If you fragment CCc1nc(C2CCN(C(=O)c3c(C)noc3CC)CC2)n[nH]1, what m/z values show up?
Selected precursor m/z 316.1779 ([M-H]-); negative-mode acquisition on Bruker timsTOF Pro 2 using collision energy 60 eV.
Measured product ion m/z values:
107.0489 ... 18
109.0647 ... 4
121.0649 ... 7
122.0723 ... 86
123.0797 ... 6
133.0650 ... 4
135.0803 ... 55
137.0358 ... 5
147.0792 ... 5
148.0878 ... 21
149.0829 ... 16
150.1039 ... 19
162.1040 ... 7
164.1068 ... 78
177.1146 ... 51
179.1311 ... 100
CCS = 182.8
